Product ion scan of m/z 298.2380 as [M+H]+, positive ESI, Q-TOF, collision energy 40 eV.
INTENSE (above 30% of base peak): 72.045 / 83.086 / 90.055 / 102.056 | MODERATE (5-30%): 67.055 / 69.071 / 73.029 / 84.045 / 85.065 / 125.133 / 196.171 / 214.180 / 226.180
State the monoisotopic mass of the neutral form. 297.2304
Which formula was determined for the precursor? C17H32NO3+
Can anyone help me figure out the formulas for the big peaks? 214.180 C12H24NO2+, 196.171 C12H22NO+, 125.133 C9H17+, 102.056 C4H8NO2+, 90.055 C3H8NO2+, 85.065 C5H9O+, 83.086 C6H11+, 72.045 C3H6NO+
What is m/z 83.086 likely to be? C6H11+
Anyone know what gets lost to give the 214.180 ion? C5H8O
Formula: C17H31NO3
From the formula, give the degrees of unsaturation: 3
Substructure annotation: amide
Elucidated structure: CC1CCCC(C(C)NC(=O)CCOC2CCOCC2)C1
Assigned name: N-[1-(3-methylcyclohexyl)ethyl]-3-(oxan-4-yloxy)propanamide
